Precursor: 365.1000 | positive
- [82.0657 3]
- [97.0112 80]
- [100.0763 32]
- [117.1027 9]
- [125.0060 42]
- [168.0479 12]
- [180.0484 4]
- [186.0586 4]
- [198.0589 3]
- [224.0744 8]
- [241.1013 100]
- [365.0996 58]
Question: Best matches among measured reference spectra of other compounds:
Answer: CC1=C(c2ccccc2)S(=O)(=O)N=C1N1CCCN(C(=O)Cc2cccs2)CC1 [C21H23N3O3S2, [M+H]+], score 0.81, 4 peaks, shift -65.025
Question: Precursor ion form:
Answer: [M+H]+
Question: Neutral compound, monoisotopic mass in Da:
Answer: 364.0915
Question: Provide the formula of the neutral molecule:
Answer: C17H20N2O3S2
Question: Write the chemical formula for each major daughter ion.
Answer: 241.1013 C11H17N2O2S+, 168.0479 C8H10NOS+, 125.0060 C6H5OS+, 100.0763 C5H10NO+, 97.0112 C5H5S+
Question: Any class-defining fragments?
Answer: 100.0763 = methylene-morpholinium
Question: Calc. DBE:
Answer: 9
Question: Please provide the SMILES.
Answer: O=C(Cc1cccs1)NCC1CN(C(=O)Cc2cccs2)CCO1
Question: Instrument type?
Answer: Bruker timsTOF Pro 2
Question: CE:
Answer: 20/40/60 eV combined
Question: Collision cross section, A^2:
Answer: 182.8
